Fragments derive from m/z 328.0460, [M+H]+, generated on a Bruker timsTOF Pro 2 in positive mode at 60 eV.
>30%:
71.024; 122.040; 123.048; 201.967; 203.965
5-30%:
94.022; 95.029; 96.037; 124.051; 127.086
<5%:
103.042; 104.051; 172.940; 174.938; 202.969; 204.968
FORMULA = C13H15BrFN3O
SMILES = CC(C)(C)c1nnc(CNc2cc(F)cc(Br)c2)o1
